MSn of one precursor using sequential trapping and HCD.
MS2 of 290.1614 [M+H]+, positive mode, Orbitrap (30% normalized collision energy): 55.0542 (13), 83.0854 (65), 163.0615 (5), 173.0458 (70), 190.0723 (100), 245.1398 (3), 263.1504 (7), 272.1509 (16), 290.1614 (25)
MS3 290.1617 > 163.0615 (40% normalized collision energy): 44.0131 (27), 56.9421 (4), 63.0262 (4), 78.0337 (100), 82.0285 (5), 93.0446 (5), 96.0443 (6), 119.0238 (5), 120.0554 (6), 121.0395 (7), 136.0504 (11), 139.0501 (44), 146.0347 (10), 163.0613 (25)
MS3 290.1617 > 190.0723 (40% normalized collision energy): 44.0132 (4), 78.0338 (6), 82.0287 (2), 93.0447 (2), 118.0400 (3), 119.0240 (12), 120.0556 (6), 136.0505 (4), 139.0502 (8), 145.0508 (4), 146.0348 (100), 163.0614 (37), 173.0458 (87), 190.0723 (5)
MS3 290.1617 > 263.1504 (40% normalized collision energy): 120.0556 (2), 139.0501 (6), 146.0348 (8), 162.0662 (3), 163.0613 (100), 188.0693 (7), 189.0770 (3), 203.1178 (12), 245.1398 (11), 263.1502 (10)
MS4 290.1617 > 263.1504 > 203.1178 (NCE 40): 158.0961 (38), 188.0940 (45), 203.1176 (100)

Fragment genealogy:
C14H20N5O2+ -(C6H12O)-> C8H8N5O+
C14H20N5O2+ -(CHN)-> C13H19N4O2+ -(CH4N2O)-> C12H15N2O+
{"formula": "C14H19N5O2", "smiles": "CC(C)(O)C(C)(C)NC(=O)c1ccc(-n2cncn2)nc1", "name": "N-(3-hydroxy-2,3-dimethylbutan-2-yl)-6-(1H-1,2,4-triazol-1-yl)pyridine-3-carboxamide"}
